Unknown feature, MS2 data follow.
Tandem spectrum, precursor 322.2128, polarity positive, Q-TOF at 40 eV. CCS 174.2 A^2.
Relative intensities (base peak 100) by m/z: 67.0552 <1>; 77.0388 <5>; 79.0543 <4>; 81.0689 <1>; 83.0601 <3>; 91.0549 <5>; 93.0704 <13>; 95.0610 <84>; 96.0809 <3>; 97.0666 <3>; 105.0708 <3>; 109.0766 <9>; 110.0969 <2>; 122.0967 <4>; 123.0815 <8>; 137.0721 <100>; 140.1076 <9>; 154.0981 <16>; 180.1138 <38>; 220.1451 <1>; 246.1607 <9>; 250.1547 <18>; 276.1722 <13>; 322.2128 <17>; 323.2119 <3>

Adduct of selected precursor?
[M+H]+
Best-fit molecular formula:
C17H27N3O3
Molecule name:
N-[(1R,3R)-3-ethoxy-7-oxaspiro[3.5]nonan-1-yl]-3-(1-methyl-1H-imidazol-5-yl)propanamide
In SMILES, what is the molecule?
CCOC1CC(NC(=O)CCc2cncn2C)C12CCOCC2
